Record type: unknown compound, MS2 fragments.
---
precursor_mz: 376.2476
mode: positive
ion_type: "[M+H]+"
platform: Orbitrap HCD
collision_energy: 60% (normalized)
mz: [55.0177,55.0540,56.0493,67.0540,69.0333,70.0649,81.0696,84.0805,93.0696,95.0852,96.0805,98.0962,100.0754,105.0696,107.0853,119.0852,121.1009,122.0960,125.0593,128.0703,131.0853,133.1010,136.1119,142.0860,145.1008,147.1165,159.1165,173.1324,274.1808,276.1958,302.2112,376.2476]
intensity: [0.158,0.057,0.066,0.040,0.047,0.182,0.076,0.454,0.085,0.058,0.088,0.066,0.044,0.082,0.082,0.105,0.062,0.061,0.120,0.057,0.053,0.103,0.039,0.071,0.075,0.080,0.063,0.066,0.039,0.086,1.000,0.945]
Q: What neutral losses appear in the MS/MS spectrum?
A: C3H6O2 (C3H6O2 (methyl acetate or propionic acid)) to 302.2112
Q: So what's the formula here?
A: C22H33NO4
Q: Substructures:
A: lactone; tertiary amine; pyrrolidine
Q: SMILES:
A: CCC1C2CCCCN3C(C4CC(C)C(=O)O4)CC(C4C(C)C(=O)OC14)C23
